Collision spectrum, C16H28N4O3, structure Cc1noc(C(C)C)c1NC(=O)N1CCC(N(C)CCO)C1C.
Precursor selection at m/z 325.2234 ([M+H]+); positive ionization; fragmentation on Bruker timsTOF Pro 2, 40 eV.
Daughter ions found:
67.055:3[C5H7+] 72.081:3[C4H10N+] 74.060:2[C3H8NO+] 82.065:9[C5H8N+] 84.081:100[C5H10N+] 92.050:2[C6H6N+] 96.080:3[C6H10N+] 98.097:9[C6H12N+] 100.076:9[C5H10NO+] 102.092:3[C5H12NO+] 110.060:10[C6H8NO+] 114.092:7[C6H12NO+] 139.087:3[C7H11N2O+] 141.103:8[C7H13N2O+] 142.123:13[C8H16NO+] 157.098:10[C7H13N2O2+] 185.129:44[C9H17N2O2+]
